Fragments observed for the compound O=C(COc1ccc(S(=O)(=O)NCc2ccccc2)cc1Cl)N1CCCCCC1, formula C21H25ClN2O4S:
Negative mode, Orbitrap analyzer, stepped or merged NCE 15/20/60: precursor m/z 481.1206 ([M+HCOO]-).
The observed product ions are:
intense (30-100%): 64.9701 [HO2S-],435.1146 [C21H24ClN2O4S-] | moderate (5-30%): 126.9957 [C6H4ClO-],168.0124 [C7H6NO2S-]
